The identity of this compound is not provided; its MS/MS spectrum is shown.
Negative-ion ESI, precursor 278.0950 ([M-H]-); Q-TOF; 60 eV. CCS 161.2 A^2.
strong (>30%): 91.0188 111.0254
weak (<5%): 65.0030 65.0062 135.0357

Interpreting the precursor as [M-H]- gives M = 278.0950 + 1.0073, i.e. 279.1023 Da.
Mass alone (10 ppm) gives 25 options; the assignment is C13H14FN3O3, error +1.3 ppm, RDBE 8.
Explaining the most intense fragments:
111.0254 C6H4FO-, loss of C7H9N3O2
91.0188 C6H3O-, loss of C7H10FN3O2
Pieces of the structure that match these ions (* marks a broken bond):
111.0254 *Oc1ccccc1F
91.0188 *Oc1ccccc1*
Candidate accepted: CCc1nonc1NC(=O)C(C)Oc1ccccc1F, C13H14FN3O3.
